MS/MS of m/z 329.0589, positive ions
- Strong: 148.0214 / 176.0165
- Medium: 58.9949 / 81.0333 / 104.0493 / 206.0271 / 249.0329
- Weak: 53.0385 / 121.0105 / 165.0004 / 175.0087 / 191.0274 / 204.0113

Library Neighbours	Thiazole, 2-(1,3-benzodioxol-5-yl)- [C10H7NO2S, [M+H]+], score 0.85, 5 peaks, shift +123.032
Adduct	[M+H]+
Candidate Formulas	C8H13F5N2O4S (0.0 ppm), C16H12N2O4S (-0.5 ppm), C11H19Cl2N2O3P (+1.8 ppm), C24H8O2 (-2.5 ppm), C10H15Cl2FN4O3 (+3.4 ppm); 56 CHNOPSFCl formulas within 5 ppm
Formula	C16H12N2O4S
Fragments	249.0329 C11H9N2O3S+; 206.0271 C10H8NO2S+; 176.0165 C9H6NOS+; 148.0214 C8H6NS+; 81.0333 C5H5O+
Smiles	O=C(NCc1ccoc1)c1cnc(-c2ccc3c(c2)OCO3)s1
Instrument	Orbitrap ID-X
Collision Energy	NCE 60%
